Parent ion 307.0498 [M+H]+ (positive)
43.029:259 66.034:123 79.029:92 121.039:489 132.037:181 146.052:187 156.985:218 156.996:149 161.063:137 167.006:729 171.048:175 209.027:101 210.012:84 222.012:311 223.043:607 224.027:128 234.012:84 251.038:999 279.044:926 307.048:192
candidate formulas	C11H12ClFN2O5 (+2.1 ppm), C12H8ClFN6O (-2.3 ppm), C15H9F3N2S (-4.3 ppm), C9H8F2N4O6 (+4.4 ppm); 41 CHNOPSFCl formulas within 5 ppm
formula	C12H8ClFN6O
smiles	Nc1nnnn1N=Cc1ccc(-c2ccc(F)c(Cl)c2)o1
instrument	Orbitrap ID-X, MSn scans merged into one pseudo-MS2
collision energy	stepped or merged NCE 15/20/40/60
